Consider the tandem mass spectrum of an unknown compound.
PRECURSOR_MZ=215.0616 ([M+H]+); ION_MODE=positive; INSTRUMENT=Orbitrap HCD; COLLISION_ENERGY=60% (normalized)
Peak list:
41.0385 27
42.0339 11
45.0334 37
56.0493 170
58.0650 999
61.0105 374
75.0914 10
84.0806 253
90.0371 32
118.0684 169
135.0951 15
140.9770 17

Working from [M+H]+: M = 215.0616 - 1.0073 = 214.0543 Da.
Taking C5H15N2O3PS from the 6 candidates at 5 ppm (+1.0 ppm error, RDBE 0).
My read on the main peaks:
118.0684 C5H12NS+, loss of H4NO3P
90.0371 C3H8NS+, loss of C2H8NO3P
84.0806 C5H10N+, loss of H6NO3PS
61.0105 C2H5S+, loss of C3H11N2O3P
58.0650 C3H8N+, loss of C2H8NO3PS
56.0493 C3H6N+, loss of C2H10NO3PS
Which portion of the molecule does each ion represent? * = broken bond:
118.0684 *CCCNCCS*
90.0371 *CNCCS*
84.0806 *CCCNCC*
58.0650 *CCCN
Record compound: amifostine [C5H15N2O3PS] NCCCNCCSP(=O)(O)O
What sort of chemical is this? Organothiophosphorus compounds
